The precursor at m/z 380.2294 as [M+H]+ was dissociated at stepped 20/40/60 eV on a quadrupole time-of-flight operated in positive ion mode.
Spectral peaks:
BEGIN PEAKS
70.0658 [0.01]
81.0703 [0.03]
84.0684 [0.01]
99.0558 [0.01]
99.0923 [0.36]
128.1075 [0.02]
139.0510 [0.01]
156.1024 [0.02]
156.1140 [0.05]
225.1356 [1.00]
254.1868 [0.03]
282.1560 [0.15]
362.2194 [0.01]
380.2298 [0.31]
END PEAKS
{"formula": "C18H29N5O4", "smiles": "Cc1cc(NC(=O)CN2CCN(C(=O)CNC(=O)CCC(C)C)CC2)no1"}
